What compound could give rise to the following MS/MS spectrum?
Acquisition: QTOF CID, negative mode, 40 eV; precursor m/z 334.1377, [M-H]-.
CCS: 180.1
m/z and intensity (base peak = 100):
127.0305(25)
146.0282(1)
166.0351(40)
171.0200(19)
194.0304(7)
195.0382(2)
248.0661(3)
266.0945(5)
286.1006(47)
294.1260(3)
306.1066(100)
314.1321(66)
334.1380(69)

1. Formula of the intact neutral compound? C17H19F2N3O2
2. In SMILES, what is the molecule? O=C(c1ccc2[nH]c(C(F)F)nc2c1)N1CCOCC1C1CCC1
3. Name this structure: 5-(3-cyclobutylmorpholine-4-carbonyl)-2-(difluoromethyl)-1H-1,3-benzodiazole
